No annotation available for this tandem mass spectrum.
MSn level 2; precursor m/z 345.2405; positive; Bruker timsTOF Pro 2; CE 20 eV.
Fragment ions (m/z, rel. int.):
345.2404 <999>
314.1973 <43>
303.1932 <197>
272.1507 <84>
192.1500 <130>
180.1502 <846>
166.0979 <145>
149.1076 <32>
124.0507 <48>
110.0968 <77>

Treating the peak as [M+H]+ leaves a neutral of 345.2405 - 1.0073 = 344.2332 Da.
Even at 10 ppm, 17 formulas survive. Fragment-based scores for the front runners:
C18H28N6O +2.2 ppm, 100%
C16H33N4O2P -2.6 ppm, 92%
C17H32N2O5 +6.1 ppm, 86%
Looks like C18H28N6O is the answer: fragments fit, +2.2 ppm, RDBE 8.
Assign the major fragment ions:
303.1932 C15H23N6O+, loss of propene (C3H6)
272.1507 C14H18N5O+, loss of C4H11N
192.1500 C11H18N3+, loss of C7H11N3O
180.1502 C10H18N3+, loss of C8H11N3O
166.0979 C8H12N3O+, loss of C10H17N3
Matched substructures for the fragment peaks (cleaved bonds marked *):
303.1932 *Oc1nccnc1NCC1CCCN(C)C1c1ccnn1C
272.1507 *C(CNc1nccnc1OC(C)C)C(*)c1ccnn1C
192.1500 *CC1CCCN(C)C1c1ccnn1C
180.1502 *C1CCCN(C)C1c1ccnn1C
The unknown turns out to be N-{[(2R,3S)-1-methyl-2-(1-methyl-1H-pyrazol-5-yl)piperidin-3-yl]methyl}-3-(propan-2-yloxy)pyrazin-2-amine; its formula is C18H28N6O and its SMILES is C1(CNc2nccnc2OC(C)C)CCCN(C)C1c1ccnn1C.
